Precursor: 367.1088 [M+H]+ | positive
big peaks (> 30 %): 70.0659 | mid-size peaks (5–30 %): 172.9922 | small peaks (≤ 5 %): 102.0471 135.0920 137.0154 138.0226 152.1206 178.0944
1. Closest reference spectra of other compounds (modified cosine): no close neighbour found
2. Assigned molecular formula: C17H20Cl2N4O
3. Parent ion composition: C17H21Cl2N4O+
4. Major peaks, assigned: 172.9922 C8H7Cl2+; 70.0659 C4H8N+
5. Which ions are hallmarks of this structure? 70.0659 = pyrrolinium (proline/pyrrolidine immonium)
6. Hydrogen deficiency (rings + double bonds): 9
7. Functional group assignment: urea, benzene ring, pyrrolidine, pyrazole, aryl chloride
8. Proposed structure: CC(NC(=O)N1CCCC1c1cnn(C)c1)c1ccc(Cl)cc1Cl
9. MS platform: Bruker timsTOF Pro 2
10. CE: 40 eV
11. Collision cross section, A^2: 257.8
